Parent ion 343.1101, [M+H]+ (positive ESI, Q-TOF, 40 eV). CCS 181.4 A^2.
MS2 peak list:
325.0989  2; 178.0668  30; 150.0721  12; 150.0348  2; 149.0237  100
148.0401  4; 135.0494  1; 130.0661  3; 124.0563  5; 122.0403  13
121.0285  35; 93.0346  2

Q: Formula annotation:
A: C18H15FN2O4
Q: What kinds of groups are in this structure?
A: carboxylic acid, amide, lactam, benzene ring, aryl fluoride
Q: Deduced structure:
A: c1ccc(F)c(N2CCC(NC(=O)c3cccc(C(=O)O)c3)C2=O)c1
